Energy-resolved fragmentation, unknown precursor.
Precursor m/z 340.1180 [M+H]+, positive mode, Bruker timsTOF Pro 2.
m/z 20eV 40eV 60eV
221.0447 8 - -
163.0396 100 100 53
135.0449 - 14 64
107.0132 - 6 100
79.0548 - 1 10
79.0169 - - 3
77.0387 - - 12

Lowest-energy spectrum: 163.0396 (C9H7O3+) on top. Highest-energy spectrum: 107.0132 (C6H3O2+) on top.
fragments: 163.0396 C9H7O3+; 135.0449 C8H7O2+; 107.0132 C6H3O2+; 77.0387 C6H5+
formula: C19H17NO5
name: 2-(2,3-dihydro-1H-indol-1-yl)-2-oxoethyl 2,3-dihydro-1,4-benzodioxine-6-carboxylate
smiles: O=C(OCC(=O)N1CCc2ccccc21)c1ccc2c(c1)OCCO2
